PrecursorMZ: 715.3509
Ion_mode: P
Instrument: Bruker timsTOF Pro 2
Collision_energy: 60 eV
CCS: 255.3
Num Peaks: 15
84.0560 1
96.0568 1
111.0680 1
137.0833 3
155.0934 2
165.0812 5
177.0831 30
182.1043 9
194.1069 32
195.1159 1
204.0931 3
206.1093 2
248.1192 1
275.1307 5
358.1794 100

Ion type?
[2M+H]+
Write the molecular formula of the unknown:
C17H20FN7O
Give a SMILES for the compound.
Cc1nnc2n1CC(C(=O)NCCc1nc3c(F)cccc3n1C)NC2
